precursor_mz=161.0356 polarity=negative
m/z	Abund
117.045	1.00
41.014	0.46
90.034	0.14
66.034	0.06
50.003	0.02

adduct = [M-H]-
neutral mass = 162.0429
candidate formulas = C8H6N2O2 (-0.3 ppm)
formula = C8H6N2O2
fragments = 117.045 C7H5N2-
smiles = O=C(O)c1cccc2cn[nH]c12
name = 1H-Indazole-7-carboxylic acid
instrument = Orbitrap ID-X
collision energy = NCE 60%
